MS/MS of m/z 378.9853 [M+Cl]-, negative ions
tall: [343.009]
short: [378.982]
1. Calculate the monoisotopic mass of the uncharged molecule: 344.0160
2. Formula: C16H13BrN2O2
3. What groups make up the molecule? amide, lactam, benzene ring, aryl bromide
4. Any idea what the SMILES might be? CN1C(=O)Cc2cc(NC(=O)c3cccc(Br)c3)ccc21
5. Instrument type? Orbitrap ID-X
6. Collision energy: 15% (normalized)
